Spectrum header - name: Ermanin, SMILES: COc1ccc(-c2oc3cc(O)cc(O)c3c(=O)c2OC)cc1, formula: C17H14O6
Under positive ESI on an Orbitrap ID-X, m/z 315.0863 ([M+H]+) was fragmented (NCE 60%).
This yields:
abundant: 229.0498 257.0445 [C14H9O5+] 285.0396 [C15H9O6+] 299.0552 [C16H11O6+] 300.0631 [C16H12O6+] | less abundant: 108.0570 [C7H8O+] 135.0441 [C8H7O2+] 272.0685 [C15H12O5+]
